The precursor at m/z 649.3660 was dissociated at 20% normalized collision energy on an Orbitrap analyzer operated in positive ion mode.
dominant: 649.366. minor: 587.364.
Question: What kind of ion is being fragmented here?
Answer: [M+H]+
Question: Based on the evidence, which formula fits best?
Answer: C30H48N8O8
Question: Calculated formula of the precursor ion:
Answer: C30H49N8O8+
Question: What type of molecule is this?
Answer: Polypeptides
Question: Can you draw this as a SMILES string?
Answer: CC(C)CC(NC(=O)C(Cc1ccc(O)cc1)NC(=O)C(N)CCCN=C(N)N)C(=O)N1CCCC1C(=O)NC(C(=O)O)C(C)O
Question: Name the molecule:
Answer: proctolin
